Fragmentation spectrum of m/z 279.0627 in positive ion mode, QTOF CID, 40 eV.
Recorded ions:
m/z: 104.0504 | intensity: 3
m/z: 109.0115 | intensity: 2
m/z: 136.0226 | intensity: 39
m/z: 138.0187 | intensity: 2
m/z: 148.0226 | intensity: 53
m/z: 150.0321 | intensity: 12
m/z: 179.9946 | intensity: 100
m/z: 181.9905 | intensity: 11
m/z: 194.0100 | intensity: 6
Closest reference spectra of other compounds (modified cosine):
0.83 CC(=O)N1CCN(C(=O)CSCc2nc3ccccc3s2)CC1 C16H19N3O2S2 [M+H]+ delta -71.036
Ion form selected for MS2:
[M+H]+
Which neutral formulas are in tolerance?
C13H6N6O2 (+0.7 ppm), C13H14N2OS2 (+2.4 ppm), C10H10ClF3N4 (+2.9 ppm), C10H7FN6O3 (-3.4 ppm), C12H10F4O3 (-4.3 ppm); 56 CHNOPSFCl formulas within 10 ppm
Empirical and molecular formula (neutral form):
C13H14N2OS2
Which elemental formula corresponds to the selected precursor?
C13H15N2OS2+
MS2 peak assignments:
194.0100 C9H8NS2+, 179.9946 C8H6NS2+, 148.0226 C8H6NS+, 136.0226 C7H6NS+
Connectivity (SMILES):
c1ccc2nc(CSCC(=O)NCC=C)sc2c1
